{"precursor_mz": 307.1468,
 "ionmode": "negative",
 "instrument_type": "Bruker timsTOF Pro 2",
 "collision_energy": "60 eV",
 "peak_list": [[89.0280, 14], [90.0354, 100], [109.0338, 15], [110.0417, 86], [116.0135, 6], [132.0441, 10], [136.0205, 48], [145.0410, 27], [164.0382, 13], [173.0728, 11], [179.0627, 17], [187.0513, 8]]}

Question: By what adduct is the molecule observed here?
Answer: [M-H]-
Question: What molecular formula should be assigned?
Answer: C16H21FN2O3
Question: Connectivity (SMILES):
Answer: CC(=O)Nc1ccc(F)c(C(=O)N(C)CC2CCCCO2)c1
